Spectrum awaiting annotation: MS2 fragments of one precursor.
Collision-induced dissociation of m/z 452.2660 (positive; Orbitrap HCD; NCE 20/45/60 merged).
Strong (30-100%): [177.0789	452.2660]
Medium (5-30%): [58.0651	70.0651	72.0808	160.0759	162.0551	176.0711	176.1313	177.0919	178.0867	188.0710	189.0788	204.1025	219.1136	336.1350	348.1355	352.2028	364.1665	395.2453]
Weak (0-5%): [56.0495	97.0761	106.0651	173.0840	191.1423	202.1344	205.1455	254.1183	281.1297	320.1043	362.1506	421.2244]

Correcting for [M+H]+, the parent compound comes out at 452.2660 - 1.0073 = 451.2587 Da.
Only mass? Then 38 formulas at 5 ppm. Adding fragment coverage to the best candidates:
C25H33N5O3 +0.9 ppm, 95%
C22H34FN5O4 -1.7 ppm, 80%
C22H37ClF3N3O +2.2 ppm, 88%
C20H34ClN9O +2.7 ppm, 95%
C19H34N9O2P +3.1 ppm, 98%
Tie-break: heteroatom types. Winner C25H33N5O3 (+0.9 ppm, RDBE 12); runner-up C19H34N9O2P needs more element kinds.
What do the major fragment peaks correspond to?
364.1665 C21H22N3O3+, loss of C4H12N2
352.2028 C21H26N3O2+, loss of C4H8N2O
204.1025 C12H14NO2+, loss of C13H20N4O
177.0789 C10H11NO2+, loss of C15H23N4O
176.1313 C11H16N2+, loss of C14H18N3O3
176.0711 C10H10NO2+, loss of C15H24N4O
58.0651 C3H8N+, loss of C22H26N4O3
Fragment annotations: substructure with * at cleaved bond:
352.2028 *Cc1cc(OC)c(OC)cc1C(=N*)c1ccc(N2CCN(C)CC2)cc1
176.1313 *c1ccc(N2CCN(C)CC2)cc1
Identified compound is (rac)-BAY1238097; C25H33N5O3; CNC(=O)N1N=C(c2ccc(N3CCN(C)CC3)cc2)c2cc(OC)c(OC)cc2CC1C
